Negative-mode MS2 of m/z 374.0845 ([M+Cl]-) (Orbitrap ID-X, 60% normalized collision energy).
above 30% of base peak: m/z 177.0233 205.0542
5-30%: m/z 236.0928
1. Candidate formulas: C17H17N5OS (-0.8 ppm), C18H23Cl2NO (-1.7 ppm), C10H20F3NO8 (+2.9 ppm); 32 CHNOPSFCl formulas within 5 ppm
2. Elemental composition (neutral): C17H17N5OS
3. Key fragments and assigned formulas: 177.0233 C7H5N4S-
4. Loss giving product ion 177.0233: C10H12ClNO
5. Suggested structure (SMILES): CCn1c(SCC(=O)Nc2ccccc2)nnc1-c1cccnc1
